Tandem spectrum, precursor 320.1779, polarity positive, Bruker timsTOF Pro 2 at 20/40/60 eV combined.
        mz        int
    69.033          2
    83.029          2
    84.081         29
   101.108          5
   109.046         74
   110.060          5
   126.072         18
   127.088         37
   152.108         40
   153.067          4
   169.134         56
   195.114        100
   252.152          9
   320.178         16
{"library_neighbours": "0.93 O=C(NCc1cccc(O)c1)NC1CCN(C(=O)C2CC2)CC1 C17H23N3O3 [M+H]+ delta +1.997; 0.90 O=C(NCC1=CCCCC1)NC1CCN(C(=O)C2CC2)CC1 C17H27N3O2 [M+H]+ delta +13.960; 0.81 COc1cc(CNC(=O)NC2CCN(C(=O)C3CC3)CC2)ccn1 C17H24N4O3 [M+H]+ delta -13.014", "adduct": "[M+H]+", "neutral_mass": "319.1696", "formula": "C17H22FN3O2", "precursor_ion": "C17H23FN3O2+", "groups": "amide; urea; benzene ring; piperidine; aryl fluoride", "smiles": "O=C(NCc1cccc(F)c1)NC1CCN(C(=O)C2CC2)CC1"}
